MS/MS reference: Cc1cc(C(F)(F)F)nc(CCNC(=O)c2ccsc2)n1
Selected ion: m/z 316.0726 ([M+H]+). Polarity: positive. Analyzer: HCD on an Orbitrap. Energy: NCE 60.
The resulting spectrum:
faint [≤ 5 %] | 169.0570, 167.0613, 128.0161, 54.0336
moderate [5–30 %] | 187.0677, 119.0600, 85.0102
intense [> 30 %] | 189.0634, 110.9895
